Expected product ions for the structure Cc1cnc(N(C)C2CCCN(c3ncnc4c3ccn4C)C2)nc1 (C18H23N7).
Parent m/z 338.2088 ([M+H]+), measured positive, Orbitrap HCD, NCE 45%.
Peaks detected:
STRONG (30-100%): 215.1288. MEDIUM (5-30%): 161.0819, 187.0975. WEAK (0-5%): 338.2082.
